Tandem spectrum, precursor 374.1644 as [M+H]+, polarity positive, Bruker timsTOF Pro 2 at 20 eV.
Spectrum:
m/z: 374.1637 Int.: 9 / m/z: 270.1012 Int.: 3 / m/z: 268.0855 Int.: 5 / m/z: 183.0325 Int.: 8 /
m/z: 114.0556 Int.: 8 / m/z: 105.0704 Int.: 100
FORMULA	C20H24ClN3O2
SMILES	CCN(Cc1ccccc1C)c1ncc(C(=O)N2CCOCC2)cc1Cl
NAME	3-chloro-N-ethyl-N-[(2-methylphenyl)methyl]-5-(morpholine-4-carbonyl)pyridin-2-amine
